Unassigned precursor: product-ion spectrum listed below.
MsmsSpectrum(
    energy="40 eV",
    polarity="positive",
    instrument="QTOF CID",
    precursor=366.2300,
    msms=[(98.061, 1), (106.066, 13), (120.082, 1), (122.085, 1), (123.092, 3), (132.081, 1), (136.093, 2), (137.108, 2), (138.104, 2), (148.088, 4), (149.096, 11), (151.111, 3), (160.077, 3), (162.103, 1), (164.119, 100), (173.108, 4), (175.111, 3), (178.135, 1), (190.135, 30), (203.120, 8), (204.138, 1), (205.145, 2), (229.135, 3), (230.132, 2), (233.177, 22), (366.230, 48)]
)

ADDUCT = [M+H]+
FORMULA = C21H27N5O
GROUPS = lactam; tertiary amine; aniline nitrogen; benzene ring; piperazine; pyrimidine
SMILES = CC(C)c1cc(N2CCN(C3CCN(c4ccccc4)C3=O)CC2)ncn1
